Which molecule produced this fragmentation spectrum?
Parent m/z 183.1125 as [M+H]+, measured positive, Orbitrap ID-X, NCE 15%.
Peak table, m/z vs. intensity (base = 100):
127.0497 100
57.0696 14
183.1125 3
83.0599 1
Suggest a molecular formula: C9H14N2O2. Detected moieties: carboxylic acid; pyrazole. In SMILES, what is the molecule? Cc1c(C(=O)O)cnn1C(C)(C)C.
